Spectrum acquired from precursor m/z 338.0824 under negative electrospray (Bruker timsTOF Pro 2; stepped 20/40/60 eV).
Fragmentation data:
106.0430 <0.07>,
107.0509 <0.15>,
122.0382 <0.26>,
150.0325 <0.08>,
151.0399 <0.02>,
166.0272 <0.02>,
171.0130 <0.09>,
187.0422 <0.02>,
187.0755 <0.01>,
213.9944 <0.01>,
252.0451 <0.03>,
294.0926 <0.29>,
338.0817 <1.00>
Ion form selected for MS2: [M-H]-
Assign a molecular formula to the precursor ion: C14H16N3O5S-
Losses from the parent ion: CO2 (carbon dioxide) to 294.0926
Determine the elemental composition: C14H17N3O5S
Structure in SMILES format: Cc1cc(C(=O)O)c(O)c(S(=O)(=O)Nc2ccn(C(C)C)n2)c1
